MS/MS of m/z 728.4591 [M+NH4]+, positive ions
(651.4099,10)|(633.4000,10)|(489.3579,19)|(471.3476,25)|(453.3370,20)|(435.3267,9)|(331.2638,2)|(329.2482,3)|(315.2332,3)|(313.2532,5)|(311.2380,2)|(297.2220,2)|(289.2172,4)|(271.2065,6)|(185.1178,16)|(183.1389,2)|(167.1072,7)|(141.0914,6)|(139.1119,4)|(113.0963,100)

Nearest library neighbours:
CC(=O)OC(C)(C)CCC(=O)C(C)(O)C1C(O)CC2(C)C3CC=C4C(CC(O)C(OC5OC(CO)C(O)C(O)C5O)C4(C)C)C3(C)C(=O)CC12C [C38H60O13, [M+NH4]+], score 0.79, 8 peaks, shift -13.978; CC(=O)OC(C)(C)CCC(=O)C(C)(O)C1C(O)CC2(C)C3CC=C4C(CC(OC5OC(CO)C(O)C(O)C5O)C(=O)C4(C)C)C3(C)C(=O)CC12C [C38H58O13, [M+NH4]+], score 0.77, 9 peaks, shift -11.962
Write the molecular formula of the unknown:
C38H62O12
Fragment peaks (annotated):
471.3476 C30H47O4+, 453.3370 C30H45O3+, 113.0963 C7H13O+
Molecular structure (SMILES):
CC(=O)OC1CC2(C)C3CC=C4C(CC(OC5OC(CO)C(O)C(O)C5O)C(O)C4(C)C)C3(C)CCC2(C)C1C(C)(O)C(=O)CCC(C)(C)O
MS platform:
Orbitrap ID-X
Which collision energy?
20% (normalized)
